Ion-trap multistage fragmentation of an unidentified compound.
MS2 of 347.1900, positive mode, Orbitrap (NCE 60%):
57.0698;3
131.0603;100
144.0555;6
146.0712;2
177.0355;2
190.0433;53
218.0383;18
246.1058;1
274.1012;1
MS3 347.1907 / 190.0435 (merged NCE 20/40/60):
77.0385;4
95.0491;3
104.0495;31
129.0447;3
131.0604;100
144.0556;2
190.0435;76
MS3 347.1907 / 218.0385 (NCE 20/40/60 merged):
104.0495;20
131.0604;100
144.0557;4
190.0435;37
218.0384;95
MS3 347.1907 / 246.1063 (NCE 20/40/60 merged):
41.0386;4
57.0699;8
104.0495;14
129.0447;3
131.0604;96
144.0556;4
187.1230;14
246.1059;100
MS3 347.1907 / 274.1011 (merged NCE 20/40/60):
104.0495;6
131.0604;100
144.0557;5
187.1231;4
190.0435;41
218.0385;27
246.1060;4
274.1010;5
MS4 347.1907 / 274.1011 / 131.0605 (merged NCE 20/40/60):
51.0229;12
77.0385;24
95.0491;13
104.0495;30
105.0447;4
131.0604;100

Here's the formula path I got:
C18H27N4OS+, minus C9H19NO gives C9H8N3S+
C18H27N4OS+, minus C8H19N gives C10H8N3OS+
C18H27N4OS+, minus C5H11NO gives C13H16N3S+
C18H27N4OS+, minus C4H11N gives C14H16N3OS+, minus C6H9NOS gives C8H7N2+
1. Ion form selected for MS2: [M+H]+
2. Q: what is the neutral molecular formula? C18H26N4OS
3. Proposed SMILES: n1c(SCC(=O)NC(C)CC)nc(NCCCC)c2ccccc12
